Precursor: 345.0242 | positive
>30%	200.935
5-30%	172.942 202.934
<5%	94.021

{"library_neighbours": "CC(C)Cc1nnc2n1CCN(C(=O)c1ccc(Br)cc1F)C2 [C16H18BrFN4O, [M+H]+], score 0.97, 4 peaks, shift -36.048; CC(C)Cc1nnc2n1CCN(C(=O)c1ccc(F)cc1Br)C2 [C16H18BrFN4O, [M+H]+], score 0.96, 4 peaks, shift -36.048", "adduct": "[M+H]+", "formula": "C13H14BrFN2O3", "fragments": "200.935 C7H3BrFO+", "rdbe": "7", "smiles": "NC(=O)C1(O)CCCN(C(=O)c2ccc(F)cc2Br)C1", "instrument": "Bruker timsTOF Pro 2", "collision_energy": "40 eV", "ccs": "161.2"}
